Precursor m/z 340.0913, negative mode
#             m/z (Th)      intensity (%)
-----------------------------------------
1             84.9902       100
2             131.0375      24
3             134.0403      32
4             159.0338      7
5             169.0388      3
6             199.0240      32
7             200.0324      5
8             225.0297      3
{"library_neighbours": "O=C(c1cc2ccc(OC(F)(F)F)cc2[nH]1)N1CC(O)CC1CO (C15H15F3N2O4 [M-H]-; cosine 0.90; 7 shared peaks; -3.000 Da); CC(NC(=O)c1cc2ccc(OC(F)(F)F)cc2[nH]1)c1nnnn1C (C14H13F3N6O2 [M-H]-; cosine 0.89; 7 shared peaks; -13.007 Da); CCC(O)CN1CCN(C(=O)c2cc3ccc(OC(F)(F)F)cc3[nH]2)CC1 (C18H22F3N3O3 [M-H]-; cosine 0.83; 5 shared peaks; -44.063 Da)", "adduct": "[M-H]-", "formula": "C15H14F3N3O3", "rdbe": "9", "name": "N-methyl-1-[6-(trifluoromethoxy)-1H-indole-2-carbonyl]azetidine-3-carboxamide", "smiles": "CNC(=O)C1CN(C(=O)c2cc3ccc(OC(F)(F)F)cc3[nH]2)C1", "instrument": "Bruker timsTOF Pro 2", "collision_energy": "60 eV", "ccs": "184.4"}
